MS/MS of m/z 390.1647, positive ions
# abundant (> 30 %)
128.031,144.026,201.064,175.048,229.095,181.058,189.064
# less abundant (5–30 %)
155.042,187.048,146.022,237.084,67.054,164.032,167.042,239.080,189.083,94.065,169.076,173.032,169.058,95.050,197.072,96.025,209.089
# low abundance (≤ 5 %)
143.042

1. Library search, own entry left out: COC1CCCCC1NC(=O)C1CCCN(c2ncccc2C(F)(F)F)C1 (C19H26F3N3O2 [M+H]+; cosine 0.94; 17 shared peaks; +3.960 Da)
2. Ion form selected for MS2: [M+H]+
3. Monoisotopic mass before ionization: 389.1562
4. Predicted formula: C17H22F3N3O4
5. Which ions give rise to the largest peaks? 229.095 C11H12F3N2+, 201.064 C9H8F3N2+, 189.064 C8H8F3N2+, 187.048 C8H6F3N2+, 175.048 C7H6F3N2+
6. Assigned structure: COCCN(CC(=O)O)C(=O)C1CCCN(c2ncccc2C(F)(F)F)C1
7. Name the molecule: 2-[N-(2-methoxyethyl)-1-{1-[3-(trifluoromethyl)pyridin-2-yl]piperidin-3-yl}formamido]acetic acid
8. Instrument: Bruker timsTOF Pro 2
9. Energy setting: 60 eV
10. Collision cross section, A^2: 181.8
